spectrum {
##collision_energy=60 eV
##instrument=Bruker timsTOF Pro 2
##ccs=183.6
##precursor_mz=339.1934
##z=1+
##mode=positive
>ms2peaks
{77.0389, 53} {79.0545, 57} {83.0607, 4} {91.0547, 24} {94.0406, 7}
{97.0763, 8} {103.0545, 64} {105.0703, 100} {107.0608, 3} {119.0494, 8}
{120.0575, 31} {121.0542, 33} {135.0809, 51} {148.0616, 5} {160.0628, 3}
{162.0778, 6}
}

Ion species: [M+H]+
Molecular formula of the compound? C18H22N6O
Elucidated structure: c1cc(CCN2CCN(c3ccc4nncn4n3)CC2)ccc1OC
Best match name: 1-[2-(4-methoxyphenyl)ethyl]-4-{[1,2,4]triazolo[4,3-b]pyridazin-6-yl}piperazine
